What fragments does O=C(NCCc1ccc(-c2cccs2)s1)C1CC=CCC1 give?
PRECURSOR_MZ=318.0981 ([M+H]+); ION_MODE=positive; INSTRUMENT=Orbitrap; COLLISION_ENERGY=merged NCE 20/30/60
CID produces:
(193.0139 | 100)
(81.0696 | 78)
(210.0404 | 53)
(318.0973 | 33)
(160.0339 | 29)
(79.0540 | 15)
(109.0644 | 8)
(126.0910 | 5)
